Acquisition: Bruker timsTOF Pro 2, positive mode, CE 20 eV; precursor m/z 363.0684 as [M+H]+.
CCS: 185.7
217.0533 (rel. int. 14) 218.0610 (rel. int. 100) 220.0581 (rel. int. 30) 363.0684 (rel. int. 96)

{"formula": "C16H15ClN4O2S", "precursor_ion": "C16H16ClN4O2S+", "fragments": "217.0533 C12H10ClN2+", "name": "N-(4-chlorophenyl)-1-methyl-N-[(pyridin-3-yl)methyl]-1H-pyrazole-4-sulfonamide", "smiles": "Cn1cc(S(=O)(=O)N(Cc2cccnc2)c2ccc(Cl)cc2)cn1"}
